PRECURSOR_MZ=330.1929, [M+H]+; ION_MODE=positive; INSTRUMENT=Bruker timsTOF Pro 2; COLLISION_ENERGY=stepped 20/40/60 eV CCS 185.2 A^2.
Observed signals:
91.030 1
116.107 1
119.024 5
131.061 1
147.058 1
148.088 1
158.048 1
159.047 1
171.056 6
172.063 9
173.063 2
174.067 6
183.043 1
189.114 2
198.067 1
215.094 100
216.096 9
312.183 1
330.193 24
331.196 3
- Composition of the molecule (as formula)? C17H23N5O2
- Detected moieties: alcohol, urea, pyridine, pyrazole
- Name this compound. 1-[6-(3,5-dimethyl-1H-pyrazol-1-yl)pyridin-3-yl]-3-[(2-hydroxycyclopentyl)methyl]urea
- Output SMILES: Cc1cc(C)n(-c2ccc(NC(=O)NCC3CCCC3O)cn2)n1
